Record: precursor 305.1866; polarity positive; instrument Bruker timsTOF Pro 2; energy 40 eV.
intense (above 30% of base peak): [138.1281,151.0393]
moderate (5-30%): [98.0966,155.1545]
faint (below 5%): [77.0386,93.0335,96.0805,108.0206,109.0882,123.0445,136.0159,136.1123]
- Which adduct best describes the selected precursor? [M+H]+
- Suggest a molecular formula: C17H24N2O3
- Structural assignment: COc1cccc(C(=O)NCC2CCN(C3CC3)CC2)c1O
